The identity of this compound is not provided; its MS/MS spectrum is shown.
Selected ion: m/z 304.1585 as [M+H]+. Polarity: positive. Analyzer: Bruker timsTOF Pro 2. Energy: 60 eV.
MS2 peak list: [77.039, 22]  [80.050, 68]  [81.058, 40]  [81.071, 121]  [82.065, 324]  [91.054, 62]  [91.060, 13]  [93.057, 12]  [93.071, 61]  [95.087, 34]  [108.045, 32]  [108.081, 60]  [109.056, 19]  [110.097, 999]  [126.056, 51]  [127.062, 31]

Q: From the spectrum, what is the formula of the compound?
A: C14H25NO4S
Q: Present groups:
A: carboxylic acid; sulfonamide; pyrrolidine
Q: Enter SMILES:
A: C1CN(S(=O)(=O)CCC(C)(C)C)C2CCCC12C(=O)O
Q: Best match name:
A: rac-(3aR,6aS)-1-(3,3-dimethylbutanesulfonyl)-octahydrocyclopenta[b]pyrrole-3a-carboxylic acid
